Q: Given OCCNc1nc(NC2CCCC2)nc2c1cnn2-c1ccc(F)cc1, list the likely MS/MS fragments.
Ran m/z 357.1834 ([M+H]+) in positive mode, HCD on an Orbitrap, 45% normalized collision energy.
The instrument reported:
big peaks, >30%: 289.1207 [C13H14FN6O+]. mid-size peaks, 5-30%: 247.0987 / 271.1102 [C13H12FN6+] / 272.0941 [C13H11FN5O+]. small peaks, <5%: 69.0695 [C5H9+] / 203.0724 / 204.0564 / 228.0678 [C11H7FN5+] / 229.0882 / 245.0943 [C11H10FN6+] / 357.1830 [C18H22FN6O+].
